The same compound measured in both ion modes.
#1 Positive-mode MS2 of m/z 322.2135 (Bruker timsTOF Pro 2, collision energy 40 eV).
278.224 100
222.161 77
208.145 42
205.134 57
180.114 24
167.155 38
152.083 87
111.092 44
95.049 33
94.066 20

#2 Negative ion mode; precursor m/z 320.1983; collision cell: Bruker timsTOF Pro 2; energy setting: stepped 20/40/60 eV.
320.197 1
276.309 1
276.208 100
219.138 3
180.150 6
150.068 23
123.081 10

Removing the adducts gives 321.2062 from 322.2135 as [M+H]+, 321.2056 from 320.1983 as [M-H]-.
{"formula": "C17H27N3O3", "fragments": "from the [M+H]+ precursor, 278.224 C16H28N3O+, 222.161 C12H20N3O+, 205.134 C12H17N2O+, 152.083 C7H10N3O+, 111.092 C6H11N2+", "smiles": "CC(C)Cn1ncc(NC(=O)C2(C(=O)O)CCCC2)c1C(C)C"}
